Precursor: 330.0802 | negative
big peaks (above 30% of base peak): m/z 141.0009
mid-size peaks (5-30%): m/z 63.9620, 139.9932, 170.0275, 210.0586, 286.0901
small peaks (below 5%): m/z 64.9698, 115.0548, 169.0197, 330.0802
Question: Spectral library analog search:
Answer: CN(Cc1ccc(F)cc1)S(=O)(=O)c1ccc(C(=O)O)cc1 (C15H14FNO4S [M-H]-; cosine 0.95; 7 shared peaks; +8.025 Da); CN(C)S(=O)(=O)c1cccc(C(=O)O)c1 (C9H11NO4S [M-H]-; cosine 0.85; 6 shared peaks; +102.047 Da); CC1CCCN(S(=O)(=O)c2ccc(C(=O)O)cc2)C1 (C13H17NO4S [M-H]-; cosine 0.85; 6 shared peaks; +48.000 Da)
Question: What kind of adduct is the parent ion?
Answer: [M-H]-
Question: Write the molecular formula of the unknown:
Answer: C17H17NO4S
Question: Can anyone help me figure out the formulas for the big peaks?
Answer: 210.0586 C10H12NO2S-; 170.0275 C7H8NO2S-; 141.0009 C6H5O2S-
Question: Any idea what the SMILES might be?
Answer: CN(C1CCc2ccccc21)S(=O)(=O)c1ccc(C(=O)O)cc1
Question: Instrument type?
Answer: Orbitrap ID-X
Question: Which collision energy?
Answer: NCE 30
